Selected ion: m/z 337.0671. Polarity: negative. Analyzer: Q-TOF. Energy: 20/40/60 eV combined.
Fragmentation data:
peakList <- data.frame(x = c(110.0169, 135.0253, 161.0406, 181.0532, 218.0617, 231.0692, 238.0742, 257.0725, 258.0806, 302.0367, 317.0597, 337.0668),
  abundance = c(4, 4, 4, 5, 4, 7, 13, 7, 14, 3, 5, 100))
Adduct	[M-H]-
Formula	C15H15FN2O4S
Smiles	CNC(=O)c1cccc(NS(=O)(=O)c2ccc(OC)cc2F)c1
